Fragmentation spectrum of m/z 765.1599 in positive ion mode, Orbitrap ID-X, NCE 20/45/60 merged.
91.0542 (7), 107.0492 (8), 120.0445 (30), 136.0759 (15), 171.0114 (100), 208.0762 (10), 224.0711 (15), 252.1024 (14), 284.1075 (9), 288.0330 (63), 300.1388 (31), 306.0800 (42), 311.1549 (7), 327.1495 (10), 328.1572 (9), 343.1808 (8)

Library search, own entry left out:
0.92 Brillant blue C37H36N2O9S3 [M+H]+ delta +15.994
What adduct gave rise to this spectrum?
[M]+
What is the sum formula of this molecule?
C37H37N2O10S3+
What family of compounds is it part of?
Phenylmethylamines
2D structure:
CCN(Cc1cccc(S(=O)(=O)O)c1)c1ccc(C(=C2C=CC(=[N+](CC)Cc3cccc(S(=O)(=O)O)c3)C=C2)c2ccc(O)cc2S(=O)(=O)O)cc1
